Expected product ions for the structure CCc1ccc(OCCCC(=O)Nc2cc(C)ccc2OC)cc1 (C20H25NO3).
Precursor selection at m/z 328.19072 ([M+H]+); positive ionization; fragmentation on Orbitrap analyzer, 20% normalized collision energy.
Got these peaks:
m_z = 69.03326 | intensity = 7 | assignment = C4H5O+
m_z = 135.08028 | intensity = 4 | assignment = C9H11O+
m_z = 138.09111 | intensity = 45 | assignment = C8H12NO+
m_z = 173.09601 | intensity = 37 | assignment = C12H13O+
m_z = 191.10645 | intensity = 69 | assignment = C12H15O2+
m_z = 206.11750 | intensity = 100 | assignment = C12H16NO2+
m_z = 328.19004 | intensity = 5 | assignment = C20H26NO3+
